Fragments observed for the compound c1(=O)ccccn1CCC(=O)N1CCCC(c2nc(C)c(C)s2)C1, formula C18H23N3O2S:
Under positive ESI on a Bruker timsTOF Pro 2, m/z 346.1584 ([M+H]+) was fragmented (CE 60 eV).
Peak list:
> 30 %: [96.045, 164.054, 165.061, 168.085, 180.085]
5–30 %: [78.034, 84.081, 114.038, 126.038, 127.045, 128.053, 140.054, 151.046, 154.069, 167.067, 178.069]
